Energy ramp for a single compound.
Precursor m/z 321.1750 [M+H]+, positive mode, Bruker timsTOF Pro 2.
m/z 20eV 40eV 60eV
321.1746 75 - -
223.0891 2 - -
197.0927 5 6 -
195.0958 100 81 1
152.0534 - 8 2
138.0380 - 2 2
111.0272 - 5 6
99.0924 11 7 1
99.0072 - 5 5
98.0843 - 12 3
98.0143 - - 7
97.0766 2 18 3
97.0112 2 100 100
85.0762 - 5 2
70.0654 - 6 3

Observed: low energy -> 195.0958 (C10H15N2S+) base peak; high energy -> 97.0112 (C5H5S+) base peak.
- Anyone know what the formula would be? C16H24N4OS
- SMILES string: CC(C)(C)c1nnc(CN2CCN(Cc3ccsc3)CC2)o1
- Name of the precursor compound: 1-[(5-tert-butyl-1,3,4-oxadiazol-2-yl)methyl]-4-[(thiophen-3-yl)methyl]piperazine
